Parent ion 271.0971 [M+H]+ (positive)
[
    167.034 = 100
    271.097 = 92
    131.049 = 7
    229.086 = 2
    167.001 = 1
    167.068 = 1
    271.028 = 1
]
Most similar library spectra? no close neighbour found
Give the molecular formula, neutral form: C16H14O4
Note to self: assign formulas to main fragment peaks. 167.034 C8H7O4+; 131.049 C9H7O+
Biosynthetic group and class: Shikimates and Phenylpropanoids; Flavonoids; Flavanones
Known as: Alpinetin
Structure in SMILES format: COc1cc(O)cc2c1C(=O)CC(c1ccccc1)O2
Instrument: Orbitrap ID-X
Energy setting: NCE 20%
